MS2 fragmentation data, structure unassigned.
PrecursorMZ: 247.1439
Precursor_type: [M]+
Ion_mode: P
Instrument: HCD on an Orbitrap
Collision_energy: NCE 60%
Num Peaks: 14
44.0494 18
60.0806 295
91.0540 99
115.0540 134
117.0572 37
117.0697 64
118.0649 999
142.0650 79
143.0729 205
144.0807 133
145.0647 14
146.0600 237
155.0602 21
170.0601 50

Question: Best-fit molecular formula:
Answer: C14H19N2O2+
Question: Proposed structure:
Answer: C[N+](C)(C)C(Cc1c[nH]c2ccccc12)C(=O)O
Question: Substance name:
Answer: Hypaphorine
Question: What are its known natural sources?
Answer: Erythrina suberosa, Pisolithus tinctorius and 11 more
